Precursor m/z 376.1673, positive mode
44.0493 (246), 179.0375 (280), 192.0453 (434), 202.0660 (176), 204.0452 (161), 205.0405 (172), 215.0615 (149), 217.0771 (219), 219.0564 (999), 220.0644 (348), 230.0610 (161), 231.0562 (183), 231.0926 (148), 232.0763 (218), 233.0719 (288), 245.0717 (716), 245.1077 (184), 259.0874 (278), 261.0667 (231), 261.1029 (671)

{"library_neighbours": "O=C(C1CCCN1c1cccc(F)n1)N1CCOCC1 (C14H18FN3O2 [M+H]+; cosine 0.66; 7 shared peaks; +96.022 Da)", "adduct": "[M+H]+", "neutral_mass": "375.1594", "formula": "C19H22FN3O4", "class": "Quinoline carboxylic acids", "smiles": "C(=O)(O)c1cn(C2CC2)c2c(OC)c(N3CCNC(C)C3)c(F)cc2c1=O", "name": "Gatifloxacin", "instrument": "Orbitrap ID-X", "collision_energy": "NCE 60%"}
